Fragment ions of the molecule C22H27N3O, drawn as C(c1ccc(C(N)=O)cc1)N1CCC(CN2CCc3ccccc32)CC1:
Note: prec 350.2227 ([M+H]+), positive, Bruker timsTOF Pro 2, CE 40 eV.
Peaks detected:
**Intense (> 30 %)** 134.0610 [C8H8NO+]; 231.1498 [C14H19N2O+]
**Moderate (5–30 %)** 106.0662 [C7H8N+]; 132.0817 [C9H10N+]
Collision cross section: 179.7
